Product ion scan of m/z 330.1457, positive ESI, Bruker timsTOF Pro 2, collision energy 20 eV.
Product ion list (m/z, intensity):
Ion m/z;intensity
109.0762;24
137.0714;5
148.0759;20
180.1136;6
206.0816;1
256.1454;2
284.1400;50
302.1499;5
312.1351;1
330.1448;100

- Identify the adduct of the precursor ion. [M+H]+
- Formula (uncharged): C17H19N3O4
- 2D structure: c12ccccc1OCCN(C(=O)Cn1nc(C)cc1C)C2C(=O)O
